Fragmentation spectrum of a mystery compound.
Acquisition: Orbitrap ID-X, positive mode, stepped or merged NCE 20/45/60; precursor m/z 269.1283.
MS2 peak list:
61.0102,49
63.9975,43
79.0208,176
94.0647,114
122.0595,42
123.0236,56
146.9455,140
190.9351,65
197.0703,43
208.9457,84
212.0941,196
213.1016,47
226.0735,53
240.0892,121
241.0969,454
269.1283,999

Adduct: [M+H-H2O]+
Neutral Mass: 286.1317
Precursor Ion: C16H17N2O2+
Fragments: 241.0969 C14H13N2O2+, 240.0892 C14H12N2O2+, 212.0941 C13H12N2O+
Neutral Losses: C2H4 (ethylene) to 241.0969
Formula: C16H18N2O3
Rdbe: 9
Groups: amide, benzene ring, pyridine
Smiles: CCOc1ccc(C(=O)Nc2c(C)ccn(C)c2=O)cc1
